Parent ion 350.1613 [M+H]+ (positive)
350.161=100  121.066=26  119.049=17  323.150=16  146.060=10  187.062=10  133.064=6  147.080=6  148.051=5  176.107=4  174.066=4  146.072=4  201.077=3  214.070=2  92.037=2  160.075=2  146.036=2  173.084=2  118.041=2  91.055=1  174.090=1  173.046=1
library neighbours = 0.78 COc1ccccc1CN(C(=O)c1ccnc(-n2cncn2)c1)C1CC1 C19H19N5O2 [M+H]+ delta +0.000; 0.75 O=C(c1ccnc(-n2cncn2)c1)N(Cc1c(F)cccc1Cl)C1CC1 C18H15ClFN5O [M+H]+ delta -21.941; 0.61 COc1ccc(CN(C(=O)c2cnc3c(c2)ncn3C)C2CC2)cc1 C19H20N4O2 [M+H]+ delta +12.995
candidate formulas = C10H21FN9O2P (+0.1 ppm), C19H19N5O2 (+0.4 ppm), C15H24FNO7 (+1.0 ppm), C14H22F3N5S (-2.2 ppm), C14H25FN3O4P (-7.6 ppm); 52 CHNOPSFCl formulas within 10 ppm
formula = C19H19N5O2
rdbe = 13
smiles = COc1ccc(CN(C(=O)c2ccc(-n3cncn3)nc2)C2CC2)cc1
instrument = Bruker timsTOF Pro 2
collision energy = stepped 20/40/60 eV
ccs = 196.2
